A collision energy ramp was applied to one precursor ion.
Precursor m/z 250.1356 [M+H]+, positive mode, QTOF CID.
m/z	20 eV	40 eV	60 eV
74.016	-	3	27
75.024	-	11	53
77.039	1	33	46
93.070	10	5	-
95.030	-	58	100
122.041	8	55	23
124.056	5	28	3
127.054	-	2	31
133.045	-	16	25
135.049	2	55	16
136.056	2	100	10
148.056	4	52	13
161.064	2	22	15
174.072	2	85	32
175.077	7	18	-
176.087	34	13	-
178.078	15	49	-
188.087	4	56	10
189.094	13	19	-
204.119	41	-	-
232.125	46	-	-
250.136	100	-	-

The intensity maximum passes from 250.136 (C13H17FN3O+) at low energy to 95.030 (C6H4F+) at high energy.
Which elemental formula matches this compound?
C13H16FN3O
Please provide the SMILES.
C(C)(O)(CC)Cc1cn(-c2ccccc2F)nn1
